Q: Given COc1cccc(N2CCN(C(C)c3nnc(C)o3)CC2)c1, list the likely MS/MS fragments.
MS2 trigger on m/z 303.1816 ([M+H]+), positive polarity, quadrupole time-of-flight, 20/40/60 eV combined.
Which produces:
m/z 219.1506: 100 C13H19N2O+ / 204.1262: 3 C12H16N2O+ / 190.1105: 14 C11H14N2O+ / 189.1027: 2 C11H13N2O+ / 162.0917: 16 C10H12NO+ / 150.0917: 2 C9H12NO+ / 134.0604: 9 C8H8NO+ / 107.0495: 5 C7H7O+ / 84.0813: 14 C5H10N+ / 77.0390: 3 C6H5+.
